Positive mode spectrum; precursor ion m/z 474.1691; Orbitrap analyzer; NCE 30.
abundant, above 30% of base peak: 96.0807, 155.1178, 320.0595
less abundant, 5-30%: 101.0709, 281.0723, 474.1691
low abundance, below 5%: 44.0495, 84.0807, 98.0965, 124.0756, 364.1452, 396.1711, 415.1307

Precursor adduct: [M+H]+
Best-fit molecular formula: C23H25ClFN5O3
Diagnostic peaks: 84.0807 = tetrahydropyridinium (piperidine type)
What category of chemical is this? Organic acids and derivatives > Carboxylic acids and derivatives > Amino acids, peptides, and analogues
Give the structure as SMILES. C1CC(Oc2cc3c(Nc4cccc(Cl)c4F)ncnc3cc2OC)CCN1CC(=O)NC
Identified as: Sapitinib
